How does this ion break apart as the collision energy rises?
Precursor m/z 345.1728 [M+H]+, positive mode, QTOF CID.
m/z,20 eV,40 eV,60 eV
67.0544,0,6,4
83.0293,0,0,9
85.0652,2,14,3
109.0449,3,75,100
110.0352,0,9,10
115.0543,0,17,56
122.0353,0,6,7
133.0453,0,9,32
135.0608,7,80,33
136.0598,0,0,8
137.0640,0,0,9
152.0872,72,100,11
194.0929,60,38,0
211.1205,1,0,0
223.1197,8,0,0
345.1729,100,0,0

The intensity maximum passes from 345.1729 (C18H22FN4O2+) at low energy to 109.0449 (C7H6F+) at high energy.
Q: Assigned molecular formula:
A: C18H21FN4O2
Q: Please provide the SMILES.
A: O=C(Nc1cnn(CC2CCCO2)c1)NC1CC1c1cccc(F)c1
Q: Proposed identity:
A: 3-[2-(3-fluorophenyl)cyclopropyl]-1-{1-[(oxolan-2-yl)methyl]-1H-pyrazol-4-yl}urea
